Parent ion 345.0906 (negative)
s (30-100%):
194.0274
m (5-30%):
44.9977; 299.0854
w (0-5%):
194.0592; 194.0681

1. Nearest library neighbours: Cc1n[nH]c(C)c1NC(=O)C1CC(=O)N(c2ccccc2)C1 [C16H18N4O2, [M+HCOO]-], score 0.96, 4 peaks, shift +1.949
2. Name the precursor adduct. [M+HCOO]-
3. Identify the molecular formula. C16H16N2O2S
4. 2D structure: c1cccc(N2CC(C(=O)NCc3cccs3)CC2=O)c1
5. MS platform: Orbitrap ID-X
6. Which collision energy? 15% (normalized)
